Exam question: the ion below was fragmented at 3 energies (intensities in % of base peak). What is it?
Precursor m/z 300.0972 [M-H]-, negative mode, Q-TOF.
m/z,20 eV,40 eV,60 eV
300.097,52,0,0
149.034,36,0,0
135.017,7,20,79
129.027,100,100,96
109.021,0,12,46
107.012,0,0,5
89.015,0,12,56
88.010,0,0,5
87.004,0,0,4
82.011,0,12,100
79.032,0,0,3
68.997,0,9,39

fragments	149.034 C5H4F3N2-; 135.017 C4H2F3N2-; 129.027 C5H3F2N2-; 109.021 C5H2FN2-; 68.997 CF3-
formula	C13H14F3N3O2
smiles	Cc1ccc(C(C)NC(=O)Cn2ccc(C(F)(F)F)n2)o1
